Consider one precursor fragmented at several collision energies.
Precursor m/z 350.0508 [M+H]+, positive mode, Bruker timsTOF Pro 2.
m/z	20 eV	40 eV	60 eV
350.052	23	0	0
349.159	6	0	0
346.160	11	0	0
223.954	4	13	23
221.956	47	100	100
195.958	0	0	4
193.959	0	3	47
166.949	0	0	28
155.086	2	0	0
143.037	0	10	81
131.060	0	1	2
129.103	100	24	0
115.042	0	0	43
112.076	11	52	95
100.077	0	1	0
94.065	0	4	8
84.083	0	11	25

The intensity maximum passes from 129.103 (C6H13N2O+) at low energy to 221.956 (C9H5BrNO+) at high energy.
{"fragments": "221.956 C9H5BrNO+, 193.959 C8H5BrN+, 143.037 C9H5NO+, 129.103 C6H13N2O+, 115.042 C8H5N+, 112.076 C6H10NO+, 84.083 C5H10N+", "formula": "C15H16BrN3O2", "smiles": "NC(=O)C1CCN(C(=O)c2c[nH]c3ccc(Br)cc23)CC1"}
